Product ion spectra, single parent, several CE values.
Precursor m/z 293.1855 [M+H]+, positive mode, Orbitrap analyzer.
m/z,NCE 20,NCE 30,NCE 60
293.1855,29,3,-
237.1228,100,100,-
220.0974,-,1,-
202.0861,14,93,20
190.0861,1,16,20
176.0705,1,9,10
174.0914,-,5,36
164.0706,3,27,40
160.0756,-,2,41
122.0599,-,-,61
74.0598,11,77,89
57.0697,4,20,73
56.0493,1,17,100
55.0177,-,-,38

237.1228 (C12H17N2O3+) dominates at low energy and 56.0493 (C3H6N+) at high energy.
fragments	237.1228 C12H17N2O3+, 202.0861 C12H12NO2+, 190.0861 C11H12NO2+, 176.0705 C10H10NO2+, 174.0914 C11H12NO+, 164.0706 C9H10NO2+, 160.0756 C10H10NO+, 122.0599 C7H8NO+
formula	C16H24N2O3
smiles	c12c(cccc1OCC(O)CNC(C)(C)C)NC(=O)CC2
name	Carteolol
